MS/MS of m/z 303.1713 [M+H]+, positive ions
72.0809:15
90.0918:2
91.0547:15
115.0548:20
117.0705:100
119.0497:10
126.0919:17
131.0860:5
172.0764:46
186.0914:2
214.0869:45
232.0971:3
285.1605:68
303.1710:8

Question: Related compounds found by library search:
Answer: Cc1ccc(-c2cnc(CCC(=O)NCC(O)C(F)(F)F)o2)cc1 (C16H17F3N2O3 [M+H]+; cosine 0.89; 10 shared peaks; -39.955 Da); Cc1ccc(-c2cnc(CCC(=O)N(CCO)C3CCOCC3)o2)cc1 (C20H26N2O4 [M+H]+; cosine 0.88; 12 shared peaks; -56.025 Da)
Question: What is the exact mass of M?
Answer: 302.1630
Question: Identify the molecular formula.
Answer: C17H22N2O3
Question: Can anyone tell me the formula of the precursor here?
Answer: C17H23N2O3+
Question: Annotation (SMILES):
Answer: c1cc(-c2cnc(CCC(=O)N(C)C(C)CO)o2)ccc1C
Question: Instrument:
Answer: Bruker timsTOF Pro 2
Question: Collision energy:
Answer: 20/40/60 eV combined
Question: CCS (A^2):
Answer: 178.2
